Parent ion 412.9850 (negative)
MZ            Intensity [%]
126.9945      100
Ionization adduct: [M-H]-
Neutral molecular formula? C16H15ClN2O3S3
How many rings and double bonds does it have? 10
Substructures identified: sulfonamide; thioether; benzene ring; thiazole; aryl chloride
Candidate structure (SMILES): CSc1nc2ccc(S(=O)(=O)NCCOc3ccc(Cl)cc3)cc2s1
Instrument: Orbitrap ID-X
Which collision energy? 20% (normalized)
